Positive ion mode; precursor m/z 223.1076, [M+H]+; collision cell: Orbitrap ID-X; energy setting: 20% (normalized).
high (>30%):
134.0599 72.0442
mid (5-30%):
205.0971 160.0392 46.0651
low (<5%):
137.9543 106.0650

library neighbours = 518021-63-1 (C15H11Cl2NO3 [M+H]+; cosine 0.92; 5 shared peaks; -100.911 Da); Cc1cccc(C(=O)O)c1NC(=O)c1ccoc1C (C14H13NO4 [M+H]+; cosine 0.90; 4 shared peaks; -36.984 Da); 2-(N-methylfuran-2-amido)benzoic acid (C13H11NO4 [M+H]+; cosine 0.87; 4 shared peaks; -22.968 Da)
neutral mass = 222.1004
formula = C11H14N2O3
precursor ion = C11H15N2O3+
fragments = 205.0971 C11H13N2O2+, 160.0392 C9H6NO2+, 134.0599 C8H8NO+, 72.0442 C3H6NO+, 46.0651 C2H8N+
neutral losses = H2O (water) to 205.0971
groups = carboxylic acid, urea, benzene ring
smiles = Cc1ccc(NC(=O)N(C)C)c(C(=O)O)c1
